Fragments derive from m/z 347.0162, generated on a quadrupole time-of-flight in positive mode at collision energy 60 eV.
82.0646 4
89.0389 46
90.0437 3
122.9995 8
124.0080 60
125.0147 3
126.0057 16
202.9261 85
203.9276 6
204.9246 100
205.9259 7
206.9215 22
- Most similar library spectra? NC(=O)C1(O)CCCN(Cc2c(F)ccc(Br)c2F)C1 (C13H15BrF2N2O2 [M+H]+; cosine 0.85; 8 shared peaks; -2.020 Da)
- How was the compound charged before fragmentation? [M+H]+
- State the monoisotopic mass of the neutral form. 346.0084
- Formula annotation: C13H16BrClN2O2
- Formula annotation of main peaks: 202.9261 C7H5BrCl+, 124.0080 C7H5Cl+, 122.9995 C7H4Cl+, 89.0389 C7H5+, 82.0646 C5H8N+
- Structure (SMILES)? NC(=O)C1(O)CCCN(Cc2cc(Br)ccc2Cl)C1
